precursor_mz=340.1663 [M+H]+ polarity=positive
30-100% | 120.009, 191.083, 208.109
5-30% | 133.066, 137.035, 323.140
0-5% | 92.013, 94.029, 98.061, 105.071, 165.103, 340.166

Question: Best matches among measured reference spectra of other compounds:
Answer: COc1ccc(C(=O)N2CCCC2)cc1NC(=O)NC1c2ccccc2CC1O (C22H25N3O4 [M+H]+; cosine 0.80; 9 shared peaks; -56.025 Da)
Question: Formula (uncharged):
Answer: C19H21N3O3
Question: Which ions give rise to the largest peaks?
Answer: 323.140 C19H19N2O3+; 208.109 C10H14N3O2+; 191.083 C10H11N2O2+; 137.035 C6H5N2O2+; 133.066 C9H9O+; 120.009 C6H2NO2+; 105.071 C8H9+; 98.061 C5H8NO+
Question: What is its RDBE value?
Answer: 11
Question: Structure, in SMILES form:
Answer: O=C(NC1c2ccccc2CC1O)c1c[nH]c(C(=O)N2CCCC2)c1
Question: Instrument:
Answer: Bruker timsTOF Pro 2
Question: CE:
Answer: stepped 20/40/60 eV
Question: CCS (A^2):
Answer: 187.4
